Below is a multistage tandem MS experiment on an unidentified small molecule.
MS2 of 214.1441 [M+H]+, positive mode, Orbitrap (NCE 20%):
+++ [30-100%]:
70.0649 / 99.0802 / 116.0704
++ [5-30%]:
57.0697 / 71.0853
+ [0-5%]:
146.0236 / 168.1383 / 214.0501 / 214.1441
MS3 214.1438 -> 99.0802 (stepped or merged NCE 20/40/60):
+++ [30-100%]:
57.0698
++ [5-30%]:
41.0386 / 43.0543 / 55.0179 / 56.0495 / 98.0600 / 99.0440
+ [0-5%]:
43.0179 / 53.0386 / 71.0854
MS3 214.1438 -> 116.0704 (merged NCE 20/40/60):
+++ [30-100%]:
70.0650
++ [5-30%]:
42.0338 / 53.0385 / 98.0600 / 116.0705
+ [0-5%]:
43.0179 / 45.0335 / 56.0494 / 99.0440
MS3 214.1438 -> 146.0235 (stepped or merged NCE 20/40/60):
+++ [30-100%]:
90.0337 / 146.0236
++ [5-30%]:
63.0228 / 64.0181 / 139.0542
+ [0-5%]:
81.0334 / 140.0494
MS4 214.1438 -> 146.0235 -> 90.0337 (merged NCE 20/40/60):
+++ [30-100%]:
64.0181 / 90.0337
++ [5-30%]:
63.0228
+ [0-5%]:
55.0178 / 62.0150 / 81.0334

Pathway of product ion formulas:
C11H20NO3+ -(C5H9NO2)-> C6H11O+
C11H20NO3+ -(C6H10O)-> C5H10NO2+
Question: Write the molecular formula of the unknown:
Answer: C11H19NO3
Question: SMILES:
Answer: CC(C)(C)CC(=O)NC1(C(=O)O)CCC1
